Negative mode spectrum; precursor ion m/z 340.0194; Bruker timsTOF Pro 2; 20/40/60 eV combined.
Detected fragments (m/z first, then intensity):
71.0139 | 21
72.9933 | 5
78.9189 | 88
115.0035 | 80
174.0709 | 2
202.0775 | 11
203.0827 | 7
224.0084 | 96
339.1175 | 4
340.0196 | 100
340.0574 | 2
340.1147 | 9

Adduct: [M-H]-
Formula: C14H16BrNO4
Groups: carboxylic acid; amide; benzene ring; aryl bromide
Smiles: CC1(C)CN(C(=O)COCC(=O)O)c2ccc(Br)cc21
